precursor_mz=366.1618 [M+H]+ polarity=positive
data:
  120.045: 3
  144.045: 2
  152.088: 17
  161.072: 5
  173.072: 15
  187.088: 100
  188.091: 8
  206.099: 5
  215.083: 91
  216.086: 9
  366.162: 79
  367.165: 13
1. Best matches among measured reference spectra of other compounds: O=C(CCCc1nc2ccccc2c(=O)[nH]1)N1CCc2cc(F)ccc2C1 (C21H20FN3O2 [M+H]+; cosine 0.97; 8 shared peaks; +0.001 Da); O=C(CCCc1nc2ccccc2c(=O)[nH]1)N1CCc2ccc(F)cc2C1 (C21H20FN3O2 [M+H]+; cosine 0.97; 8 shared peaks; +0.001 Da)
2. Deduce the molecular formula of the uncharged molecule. C21H20FN3O2
3. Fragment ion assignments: 215.083 C12H11N2O2+; 206.099 C12H13FNO+; 152.088 C9H11FN+
4. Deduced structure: c1ccc2c(=O)[nH]c(CCCC(=O)N3CCc4c(F)cccc4C3)nc2c1
5. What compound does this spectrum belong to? 2-[4-(5-fluoro-1,2,3,4-tetrahydroisoquinolin-2-yl)-4-oxobutyl]-3,4-dihydroquinazolin-4-one
6. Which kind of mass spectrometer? Bruker timsTOF Pro 2
7. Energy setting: stepped 20/40/60 eV
8. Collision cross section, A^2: 190.3
